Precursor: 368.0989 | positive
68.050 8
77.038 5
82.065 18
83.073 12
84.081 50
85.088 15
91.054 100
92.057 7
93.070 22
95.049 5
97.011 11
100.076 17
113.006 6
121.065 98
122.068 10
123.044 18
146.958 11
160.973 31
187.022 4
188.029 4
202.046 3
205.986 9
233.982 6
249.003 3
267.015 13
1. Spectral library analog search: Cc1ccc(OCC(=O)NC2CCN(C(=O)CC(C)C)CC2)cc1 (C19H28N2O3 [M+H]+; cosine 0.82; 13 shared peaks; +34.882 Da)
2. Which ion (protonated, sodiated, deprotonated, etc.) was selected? [M+H]+
3. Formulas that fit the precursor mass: C17H21NO4S2 (+1.2 ppm), C14H17ClF3N3O3 (+1.6 ppm), C12H16F3N5O3S (-2.6 ppm); 118 CHNOPSFCl formulas within 10 ppm
4. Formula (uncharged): C17H21NO4S2
5. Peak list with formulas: 160.973 C5H5O2S2+, 123.044 C7H7O2+, 121.065 C8H9O+, 100.076 C5H10NO+, 93.070 C7H9+, 91.054 C7H7+, 84.081 C5H10N+, 82.065 C5H8N+
6. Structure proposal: COc1ccccc1COC1CCN(S(=O)(=O)c2ccsc2)CC1
7. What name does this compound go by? 4-[(2-methoxyphenyl)methoxy]-1-(thiophene-3-sulfonyl)piperidine
8. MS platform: Bruker timsTOF Pro 2
9. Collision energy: 40 eV
10. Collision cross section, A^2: 179.1
